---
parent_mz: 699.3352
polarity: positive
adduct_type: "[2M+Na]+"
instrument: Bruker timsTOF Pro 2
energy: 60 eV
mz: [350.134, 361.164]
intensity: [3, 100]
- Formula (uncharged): C19H22N4O2
